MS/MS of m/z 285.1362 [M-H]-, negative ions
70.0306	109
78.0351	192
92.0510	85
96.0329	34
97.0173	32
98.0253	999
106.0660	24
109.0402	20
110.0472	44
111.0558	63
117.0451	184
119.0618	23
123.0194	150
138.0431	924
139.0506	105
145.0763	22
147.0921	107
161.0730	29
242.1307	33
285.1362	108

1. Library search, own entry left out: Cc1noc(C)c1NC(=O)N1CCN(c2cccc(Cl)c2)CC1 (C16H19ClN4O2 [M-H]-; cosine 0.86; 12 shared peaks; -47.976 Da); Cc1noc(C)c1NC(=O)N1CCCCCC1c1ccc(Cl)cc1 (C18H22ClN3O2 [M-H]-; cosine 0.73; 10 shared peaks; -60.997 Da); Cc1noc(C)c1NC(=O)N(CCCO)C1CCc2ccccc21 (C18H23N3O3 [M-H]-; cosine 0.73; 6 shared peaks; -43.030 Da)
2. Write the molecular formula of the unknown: C15H18N4O2
3. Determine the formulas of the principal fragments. 138.0431 C6H6N2O2-, 117.0451 C7H5N2-, 78.0351 C5H4N-
4. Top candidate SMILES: Cc1noc(C)c1NC(=O)N(Cc1cccnc1)C1CC1
5. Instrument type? Bruker timsTOF Pro 2
6. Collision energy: stepped 20/40/60 eV
7. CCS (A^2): 168.6
